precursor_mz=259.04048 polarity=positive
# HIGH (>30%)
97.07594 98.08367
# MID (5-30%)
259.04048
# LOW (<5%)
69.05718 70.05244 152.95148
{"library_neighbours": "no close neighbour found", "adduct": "[M+H]+", "neutral_mass": "258.0327", "candidate_formulas": "C7H15O6PS (+2.0 ppm), C11H12Cl2N2O (+2.1 ppm), C9H10F4O2S (-2.2 ppm), C8H11N4O2PS (-3.2 ppm); 19 CHNOPSFCl formulas within 5 ppm", "formula": "C11H12Cl2N2O", "fragments": "98.08367 C5H10N2+; 97.07594 C5H9N2+", "class": "Halobenzenes", "smiles": "CC(Oc1c(Cl)cccc1Cl)C1=NCCN1", "name": "Lofexidine", "instrument": "Orbitrap ID-X", "collision_energy": "merged NCE 20/30/60"}
